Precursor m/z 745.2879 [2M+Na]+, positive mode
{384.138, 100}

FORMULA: C20H21F2NO3
INSTRUMENT: Bruker timsTOF Pro 2
COLLISION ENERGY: 40 eV
CCS: 252.5
